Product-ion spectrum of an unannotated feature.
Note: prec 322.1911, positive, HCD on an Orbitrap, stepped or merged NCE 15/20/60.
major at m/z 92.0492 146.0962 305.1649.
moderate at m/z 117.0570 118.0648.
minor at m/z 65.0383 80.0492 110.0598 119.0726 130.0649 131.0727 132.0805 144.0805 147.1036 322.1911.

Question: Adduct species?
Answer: [M+H]+
Question: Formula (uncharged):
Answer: C20H23N3O
Question: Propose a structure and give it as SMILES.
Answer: c1(C2(C(=O)NC3Cc4ccccc4C3N)CCCC2)cccnc1
Question: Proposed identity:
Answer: N-[(1R,2R)-1-amino-2,3-dihydro-1H-inden-2-yl]-1-(pyridin-3-yl)cyclopentane-1-carboxamide
